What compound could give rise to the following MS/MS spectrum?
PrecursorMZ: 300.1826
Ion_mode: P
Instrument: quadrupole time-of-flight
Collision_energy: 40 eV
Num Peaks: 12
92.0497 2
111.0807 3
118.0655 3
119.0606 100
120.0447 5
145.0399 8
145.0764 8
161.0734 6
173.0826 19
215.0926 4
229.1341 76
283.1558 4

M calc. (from [M+H]+): 300.1826 - 1.0073 = 299.1753 Da
Exam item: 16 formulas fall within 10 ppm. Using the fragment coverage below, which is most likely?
C13H22FN5O2 -1.4 ppm, 80%
C16H21N5O +2.4 ppm, 98%
C14H26N3O2P -3.1 ppm, 50%
C13H25N5OS -8.9 ppm, 50%
C16H21N5O accounts for the largest share of fragment intensity and is selected (+2.4 ppm, RDBE 9).
Which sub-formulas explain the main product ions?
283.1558 C16H19N4O+, loss of ammonia (H3N)
215.0926 C11H11N4O+, loss of C5H11N
173.0826 C9H9N4+, loss of C7H13NO
120.0447 C7H6NO+, loss of C9H16N4
118.0655 C8H8N+, loss of C8H14N4O
Q: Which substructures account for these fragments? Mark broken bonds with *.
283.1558 *Cc1nc(-c2ccc(NC(=O)CCC3CCC3)cc2)n[nH]1
173.0826 *c1ccc(-c2n[nH]c(CN)n2)cc1
120.0447 *C(=O)Nc1ccc(*)cc1
The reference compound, c1cc(-c2n[nH]c(CN)n2)ccc1NC(=O)CCC1CCC1, has the formula C16H21N5O.
